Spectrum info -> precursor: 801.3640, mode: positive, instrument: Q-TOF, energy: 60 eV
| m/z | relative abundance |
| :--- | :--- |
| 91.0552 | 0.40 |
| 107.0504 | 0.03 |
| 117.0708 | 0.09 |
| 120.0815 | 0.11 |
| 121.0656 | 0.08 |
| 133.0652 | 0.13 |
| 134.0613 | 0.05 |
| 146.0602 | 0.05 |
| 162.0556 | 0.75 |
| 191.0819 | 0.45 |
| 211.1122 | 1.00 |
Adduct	[2M+H]+
Neutral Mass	400.1787
Precursor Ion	C50H49N4O6+
Fragments	211.1122 C15H15O+, 191.0819 C10H11N2O2+, 162.0556 C9H8NO2+, 133.0652 C9H9O+, 121.0656 C8H9O+, 120.0815 C8H10N+, 117.0708 C9H9+, 91.0552 C7H7+
Formula	C25H24N2O3
Name	N-[(1S)-1-[3-(benzyloxy)phenyl]ethyl]-1-oxo-1,2,3,4-tetrahydroisoquinoline-4-carboxamide
Smiles	CC(NC(=O)C1CNC(=O)c2ccccc21)c1cccc(OCc2ccccc2)c1
